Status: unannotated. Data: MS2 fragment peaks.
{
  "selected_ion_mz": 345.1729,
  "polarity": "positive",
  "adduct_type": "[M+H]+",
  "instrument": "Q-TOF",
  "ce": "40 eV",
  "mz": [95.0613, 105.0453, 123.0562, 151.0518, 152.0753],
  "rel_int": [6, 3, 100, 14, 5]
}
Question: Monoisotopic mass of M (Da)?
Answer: 344.1649
Question: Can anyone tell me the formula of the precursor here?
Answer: C18H22FN4O2+
Question: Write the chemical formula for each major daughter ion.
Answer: 152.0753 C8H9FN2+; 151.0518 C7H7N2O2+
Question: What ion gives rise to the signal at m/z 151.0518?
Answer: C7H7N2O2+
Question: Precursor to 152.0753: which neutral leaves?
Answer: C10H13N2O2
Question: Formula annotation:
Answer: C18H21FN4O2
Question: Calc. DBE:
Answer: 10
Question: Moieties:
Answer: amide, aniline nitrogen, benzene ring, aryl fluoride
Question: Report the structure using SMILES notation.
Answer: C1CN(CCC)c2ccc(F)cc2N1C(=O)Cn1nc(C)ccc1=O
Question: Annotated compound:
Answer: 2-[2-(7-fluoro-4-propyl-1,2,3,4-tetrahydroquinoxalin-1-yl)-2-oxoethyl]-6-methyl-2,3-dihydropyridazin-3-one
